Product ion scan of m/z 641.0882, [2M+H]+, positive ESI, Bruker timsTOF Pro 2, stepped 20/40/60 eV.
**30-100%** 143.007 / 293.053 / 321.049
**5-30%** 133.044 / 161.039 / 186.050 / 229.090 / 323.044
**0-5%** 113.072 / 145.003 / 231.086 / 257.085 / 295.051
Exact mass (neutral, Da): 320.0398. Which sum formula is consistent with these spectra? C12H14ClFN2O3S. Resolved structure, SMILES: CC1C(=O)NCCN1S(=O)(=O)Cc1ccc(F)c(Cl)c1.
